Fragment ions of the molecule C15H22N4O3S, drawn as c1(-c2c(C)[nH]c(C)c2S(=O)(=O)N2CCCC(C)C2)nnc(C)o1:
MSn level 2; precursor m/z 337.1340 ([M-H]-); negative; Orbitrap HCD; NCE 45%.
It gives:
strong | 280.1126
medium | 134.0486	182.0156
